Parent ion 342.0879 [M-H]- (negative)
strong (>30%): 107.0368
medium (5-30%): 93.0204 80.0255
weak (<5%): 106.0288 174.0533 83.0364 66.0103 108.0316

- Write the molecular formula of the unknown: C15H14ClN7O
- Connectivity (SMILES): Cc1nc(C(=O)NC2CCc3c(Cl)cccc32)nn1-c1nnc[nH]1
- MS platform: Bruker timsTOF Pro 2
- Collision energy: 60 eV
- CCS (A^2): 190.3
